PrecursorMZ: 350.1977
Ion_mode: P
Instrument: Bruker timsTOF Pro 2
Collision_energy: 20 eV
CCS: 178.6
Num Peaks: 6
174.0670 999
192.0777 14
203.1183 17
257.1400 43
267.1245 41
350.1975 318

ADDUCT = [M+H]+
FORMULA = C20H23N5O
SMILES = Cc1cc(C)n2ncc(C(=O)N3CCCC(Nc4ccccc4)C3)c2n1
